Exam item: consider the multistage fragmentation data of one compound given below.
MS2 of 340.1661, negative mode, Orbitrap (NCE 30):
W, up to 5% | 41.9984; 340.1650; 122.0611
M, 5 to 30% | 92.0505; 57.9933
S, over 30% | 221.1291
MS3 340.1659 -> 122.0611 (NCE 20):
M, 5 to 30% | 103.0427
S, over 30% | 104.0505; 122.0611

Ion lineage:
C19H22N3O3- -(C12H14N2O2)-> C7H8NO-
Which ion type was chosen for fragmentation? [M-H]-
Identify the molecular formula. C19H23N3O3
What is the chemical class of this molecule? N-phenylureas
Please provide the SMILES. CCCCN(Cc1ccc(C(=O)NO)cc1)C(=O)Nc1ccccc1
Identified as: Nexturastat A
